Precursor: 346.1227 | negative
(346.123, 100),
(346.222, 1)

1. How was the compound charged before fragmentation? [M-H]-
2. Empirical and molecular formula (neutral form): C17H21N3O3S
3. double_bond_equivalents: 9
4. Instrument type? Orbitrap ID-X
5. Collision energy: 20% (normalized)
